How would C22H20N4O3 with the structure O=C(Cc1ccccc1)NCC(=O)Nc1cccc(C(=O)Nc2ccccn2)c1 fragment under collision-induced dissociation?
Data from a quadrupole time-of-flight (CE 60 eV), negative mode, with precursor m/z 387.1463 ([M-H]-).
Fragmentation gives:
73.041:21[C2H5N2O-] 92.051:60[C6H6N-] 93.047:11[C5H5N2-] 119.024:29[C6H3N2O-] 149.072:73[C8H9N2O-] 169.077:39[C11H9N2-] 185.072:7[C11H9N2O-] 196.064:8[C12H8N2O-] 210.067:14[C12H8N3O-] 211.075:10 212.084:100[C12H10N3O-] 269.105:24[C14H13N4O2-]
